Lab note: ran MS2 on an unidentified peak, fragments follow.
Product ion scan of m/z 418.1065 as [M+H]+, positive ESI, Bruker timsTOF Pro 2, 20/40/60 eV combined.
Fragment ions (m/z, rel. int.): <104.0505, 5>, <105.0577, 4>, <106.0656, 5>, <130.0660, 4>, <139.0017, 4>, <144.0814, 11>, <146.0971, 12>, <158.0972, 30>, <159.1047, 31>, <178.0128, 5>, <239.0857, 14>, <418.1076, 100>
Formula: C20H20FN3O2S2
Smiles: O=S(=O)(NCC1CCN(c2ccccc2)C1)c1csc(-c2ccc(F)cc2)n1
